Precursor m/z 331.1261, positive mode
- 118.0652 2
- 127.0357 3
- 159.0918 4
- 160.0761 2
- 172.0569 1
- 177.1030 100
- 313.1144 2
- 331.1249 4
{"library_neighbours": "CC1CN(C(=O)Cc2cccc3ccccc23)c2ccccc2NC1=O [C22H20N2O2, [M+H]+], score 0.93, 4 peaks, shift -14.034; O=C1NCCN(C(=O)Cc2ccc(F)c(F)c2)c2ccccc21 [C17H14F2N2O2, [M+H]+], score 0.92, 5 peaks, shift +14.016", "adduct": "[M+H]+", "formula": "C18H16F2N2O2", "fragments": "159.0918 C10H11N2+", "rdbe": "11", "smiles": "CC1CN(C(=O)Cc2c(F)cccc2F)c2ccccc2C(=O)N1", "instrument": "Bruker timsTOF Pro 2", "collision_energy": "20 eV", "ccs": "167.6"}
